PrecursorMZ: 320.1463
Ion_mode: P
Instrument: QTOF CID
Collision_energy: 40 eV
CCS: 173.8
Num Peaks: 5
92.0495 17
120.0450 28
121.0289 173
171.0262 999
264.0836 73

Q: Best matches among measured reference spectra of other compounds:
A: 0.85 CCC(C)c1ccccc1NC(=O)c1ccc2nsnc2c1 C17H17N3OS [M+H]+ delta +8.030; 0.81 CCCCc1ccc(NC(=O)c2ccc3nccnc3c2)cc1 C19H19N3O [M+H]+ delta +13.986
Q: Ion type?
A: [M+H]+
Q: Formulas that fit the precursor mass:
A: C18H19F2NO2 (+2.0 ppm), C13H20ClF2N5 (+4.7 ppm), C12H21F4NO4 (-5.2 ppm), C13H22FN3O3S (+7.6 ppm), C11H24F2NO5P (+9.4 ppm); 39 CHNOPSFCl formulas within 10 ppm
Q: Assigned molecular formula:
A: C18H19F2NO2
Q: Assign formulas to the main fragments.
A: 264.0836 C14H12F2NO2+; 171.0262 C8H5F2O2+; 121.0289 C7H5O2+
Q: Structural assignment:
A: CC(C)(C)c1ccccc1NC(=O)c1ccc(OC(F)F)cc1
